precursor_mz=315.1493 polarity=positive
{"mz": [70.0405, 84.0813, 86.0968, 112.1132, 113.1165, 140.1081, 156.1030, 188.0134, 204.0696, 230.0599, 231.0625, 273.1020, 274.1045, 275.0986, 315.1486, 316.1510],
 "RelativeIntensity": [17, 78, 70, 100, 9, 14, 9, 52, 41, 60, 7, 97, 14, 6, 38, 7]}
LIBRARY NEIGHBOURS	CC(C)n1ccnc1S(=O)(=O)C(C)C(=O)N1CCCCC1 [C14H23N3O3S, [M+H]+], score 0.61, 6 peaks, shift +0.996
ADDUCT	[M+H]+
FORMULA	C13H22N4O3S
SMILES	C1CCCN(C(=O)C(C)S(=O)(=O)c2nncn2C(C)C)C1
INSTRUMENT	Bruker timsTOF Pro 2
COLLISION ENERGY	20/40/60 eV combined
CCS	169.2
